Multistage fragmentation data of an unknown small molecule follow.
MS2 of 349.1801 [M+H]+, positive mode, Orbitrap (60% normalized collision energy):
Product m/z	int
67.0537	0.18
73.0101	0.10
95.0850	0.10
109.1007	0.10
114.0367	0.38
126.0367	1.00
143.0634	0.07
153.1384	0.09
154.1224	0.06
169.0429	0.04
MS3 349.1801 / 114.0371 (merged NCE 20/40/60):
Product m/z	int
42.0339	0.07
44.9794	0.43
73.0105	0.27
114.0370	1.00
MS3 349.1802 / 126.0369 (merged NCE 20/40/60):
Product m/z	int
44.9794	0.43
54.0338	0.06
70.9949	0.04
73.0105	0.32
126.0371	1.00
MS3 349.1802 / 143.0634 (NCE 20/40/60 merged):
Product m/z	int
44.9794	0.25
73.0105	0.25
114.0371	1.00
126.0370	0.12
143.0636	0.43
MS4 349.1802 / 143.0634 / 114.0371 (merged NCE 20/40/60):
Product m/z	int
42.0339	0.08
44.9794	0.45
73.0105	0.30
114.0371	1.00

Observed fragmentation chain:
C16H25N6OS+, minus C11H17N5O gives C5H8NS+
C16H25N6OS+, minus C10H17N5O gives C6H8NS+
C16H25N6OS+, minus C10H14N4O gives C6H11N2S+, minus CH3N gives C5H8NS+
Q: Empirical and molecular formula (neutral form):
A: C16H24N6OS
Q: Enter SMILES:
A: Cc1csc(CCNC(=O)CC2(Cn3cnnn3)CCCCC2)n1
